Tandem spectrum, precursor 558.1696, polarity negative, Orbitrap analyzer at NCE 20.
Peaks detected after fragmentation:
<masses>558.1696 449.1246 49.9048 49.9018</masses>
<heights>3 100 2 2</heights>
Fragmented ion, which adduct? [M-H]-. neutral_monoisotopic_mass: 559.1786. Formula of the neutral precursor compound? C30H27ClFN5O3. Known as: Epertinib. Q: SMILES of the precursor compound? C1COCC(CON=C(C#CC)c2ccc3ncnc(Nc4ccc(OCc5cccc(F)c5)c(Cl)c4)c3c2)N1.
